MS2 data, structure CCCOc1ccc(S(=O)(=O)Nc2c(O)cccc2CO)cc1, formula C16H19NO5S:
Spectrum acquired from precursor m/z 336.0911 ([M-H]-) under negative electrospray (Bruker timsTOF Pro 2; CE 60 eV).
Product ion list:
Intense, 30-100%: 92.026 [C6H4O-]
Moderate, 5-30%: 108.021 135.081 [C9H11O-]
Faint, 0-5%: 63.962 [O2S-] 155.989 [C6H4O3S-] 199.042 [C9H11O3S-]
CCS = 178.1
